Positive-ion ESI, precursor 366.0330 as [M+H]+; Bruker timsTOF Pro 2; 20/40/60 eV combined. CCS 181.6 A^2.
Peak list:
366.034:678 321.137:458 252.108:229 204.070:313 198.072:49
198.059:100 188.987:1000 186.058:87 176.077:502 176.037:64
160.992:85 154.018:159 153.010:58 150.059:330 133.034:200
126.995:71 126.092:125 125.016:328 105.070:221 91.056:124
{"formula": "C14H17Cl2NO4S", "groups": "amide; benzene ring; aryl chloride", "name": "2-(2,4-dichlorophenoxy)-N-(1,1-dioxo-1lambda6-thian-4-yl)propanamide", "smiles": "CC(Oc1ccc(Cl)cc1Cl)C(=O)NC1CCS(=O)(=O)CC1"}
